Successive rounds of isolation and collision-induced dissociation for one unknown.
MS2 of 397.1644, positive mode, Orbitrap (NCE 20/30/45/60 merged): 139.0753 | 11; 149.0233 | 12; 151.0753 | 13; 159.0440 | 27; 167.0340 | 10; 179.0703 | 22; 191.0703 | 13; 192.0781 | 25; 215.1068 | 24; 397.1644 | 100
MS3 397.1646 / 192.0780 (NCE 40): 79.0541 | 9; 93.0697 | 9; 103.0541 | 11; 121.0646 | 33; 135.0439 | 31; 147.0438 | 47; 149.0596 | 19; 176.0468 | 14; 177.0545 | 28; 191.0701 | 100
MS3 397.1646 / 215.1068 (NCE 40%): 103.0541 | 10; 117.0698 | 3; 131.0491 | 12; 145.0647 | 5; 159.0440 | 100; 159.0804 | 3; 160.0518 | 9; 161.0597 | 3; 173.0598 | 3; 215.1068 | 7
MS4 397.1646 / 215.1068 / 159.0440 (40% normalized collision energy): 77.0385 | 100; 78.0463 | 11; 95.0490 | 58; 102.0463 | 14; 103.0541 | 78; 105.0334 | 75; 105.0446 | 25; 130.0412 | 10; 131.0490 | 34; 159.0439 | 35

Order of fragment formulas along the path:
C23H25O6+, minus C12H13O3 gives C11H12O3+
C23H25O6+, minus C9H10O4 gives C14H15O2+, minus C4H8 gives C10H7O2+
1. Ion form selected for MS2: [M+H]+
2. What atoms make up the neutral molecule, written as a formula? C23H24O6
3. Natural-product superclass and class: Shikimates and Phenylpropanoids > Isoflavonoids
4. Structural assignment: COc1cc2c(cc1OC)C1C(=O)c3ccc4c(c3OC1CO2)CC(C(C)C)O4
5. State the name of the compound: Dihydrorotenone
6. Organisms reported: Tephrosia candida
